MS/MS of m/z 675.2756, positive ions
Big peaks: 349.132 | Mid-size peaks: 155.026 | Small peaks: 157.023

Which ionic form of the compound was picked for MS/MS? [2M+Na]+. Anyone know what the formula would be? C19H19FN2O2. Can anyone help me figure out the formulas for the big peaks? 349.132 C19H19FN2NaO2+. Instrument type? Bruker timsTOF Pro 2. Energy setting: 40 eV. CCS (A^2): 243.4.
